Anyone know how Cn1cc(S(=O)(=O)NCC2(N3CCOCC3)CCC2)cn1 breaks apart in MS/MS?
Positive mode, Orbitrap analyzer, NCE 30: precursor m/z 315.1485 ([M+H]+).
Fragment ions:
67.0541 3 C5H7+
82.0651 3 C5H8N+
83.0603 5 C4H7N2+
88.0756 36 C4H10NO+
100.0756 3 C5H10NO+
126.0913 6 C7H12NO+
145.0066 100 C4H5N2O2S+
154.1226 22 C9H16NO+
162.0332 5 C4H8N3O2S+
228.0801 14 C9H14N3O2S+
315.1486 41 C13H23N4O3S+
